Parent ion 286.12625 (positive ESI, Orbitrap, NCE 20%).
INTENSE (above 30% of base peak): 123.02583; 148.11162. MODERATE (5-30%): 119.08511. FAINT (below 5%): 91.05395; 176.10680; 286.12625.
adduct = [M+H-H2O]+
formula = C17H21NO2S
smiles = C(CNC(=O)C(CC)c1ccccc1)C(O)c1cccs1
